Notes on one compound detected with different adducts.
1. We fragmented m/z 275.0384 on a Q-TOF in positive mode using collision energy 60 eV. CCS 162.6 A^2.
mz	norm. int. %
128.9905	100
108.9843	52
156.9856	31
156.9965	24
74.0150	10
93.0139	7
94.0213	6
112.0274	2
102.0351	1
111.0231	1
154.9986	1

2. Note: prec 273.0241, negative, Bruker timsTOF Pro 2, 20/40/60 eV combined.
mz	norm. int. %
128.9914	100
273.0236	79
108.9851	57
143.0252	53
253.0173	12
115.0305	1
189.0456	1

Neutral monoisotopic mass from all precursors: 274.0311 from 275.0384 as [M+H]+, 274.0314 from 273.0241 as [M-H]-.
- Formula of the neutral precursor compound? C14H8ClFN2O
- What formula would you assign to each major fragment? from the [M-H]- precursor, 253.0173 C14H6ClN2O-, 143.0252 C8H3N2O-, 128.9914 C6H3ClF-, 108.9851 C6H2Cl-
- Tentative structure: N#Cc1cccc(NC(=O)c2ccc(Cl)cc2F)c1
